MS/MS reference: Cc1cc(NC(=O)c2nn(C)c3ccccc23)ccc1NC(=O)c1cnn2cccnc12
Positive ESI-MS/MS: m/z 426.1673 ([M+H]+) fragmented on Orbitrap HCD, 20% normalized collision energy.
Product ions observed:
- abundant, over 30%: 146.0348	164.0455
- less abundant, 5 to 30%: 159.0552	263.1298
- low abundance, up to 5%: 177.0661	250.1091	426.1687
